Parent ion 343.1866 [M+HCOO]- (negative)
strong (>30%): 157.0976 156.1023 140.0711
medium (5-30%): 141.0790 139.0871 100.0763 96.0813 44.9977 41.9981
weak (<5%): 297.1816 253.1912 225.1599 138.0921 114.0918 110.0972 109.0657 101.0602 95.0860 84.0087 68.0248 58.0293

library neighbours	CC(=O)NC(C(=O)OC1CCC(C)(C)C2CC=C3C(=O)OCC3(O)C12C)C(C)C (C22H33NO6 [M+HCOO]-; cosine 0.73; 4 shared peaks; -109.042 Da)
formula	C15H26N2O4
fragments	157.0976 C7H13N2O2-; 156.1023 C8H14NO2-; 140.0711 C7H10NO2-; 100.0763 C5H10NO-; 44.9977 CHO2-
groups	carboxylic acid, amide, piperidine
smiles	CC(C)(C)C(=O)NCC(=O)N1CCC(CCC(=O)O)CC1
instrument	Orbitrap ID-X
collision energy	NCE 60%
